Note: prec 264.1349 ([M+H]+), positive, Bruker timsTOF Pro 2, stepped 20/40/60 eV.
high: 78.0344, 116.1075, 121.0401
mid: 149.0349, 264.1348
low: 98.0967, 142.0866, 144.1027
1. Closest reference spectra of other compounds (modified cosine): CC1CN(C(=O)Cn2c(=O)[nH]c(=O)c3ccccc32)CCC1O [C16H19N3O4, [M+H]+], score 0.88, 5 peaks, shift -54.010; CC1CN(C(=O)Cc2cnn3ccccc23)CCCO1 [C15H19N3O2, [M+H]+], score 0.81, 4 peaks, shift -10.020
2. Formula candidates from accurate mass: C10H18FN3O4 (-1.9 ppm), C13H17N3O3 (+2.4 ppm), C7H18N7O2P (+6.3 ppm), C13H20ClF2N (+9.1 ppm); 11 CHNOPSFCl formulas within 10 ppm
3. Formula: C13H17N3O3
4. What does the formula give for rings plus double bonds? 7
5. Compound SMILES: CC1(C)CN(C(=O)C(=O)Nc2ccccn2)CCO1
